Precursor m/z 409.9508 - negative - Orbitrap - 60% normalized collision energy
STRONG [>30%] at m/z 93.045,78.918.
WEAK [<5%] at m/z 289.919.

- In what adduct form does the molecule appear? [M-H]-
- Formula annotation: C15H15Br2N3O
- Fragmentation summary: 93.045 C5H5N2-; 78.918 Br-
- Tentative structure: CC(C)c1cc(Br)c(NC(=O)Nc2cccnc2)c(Br)c1
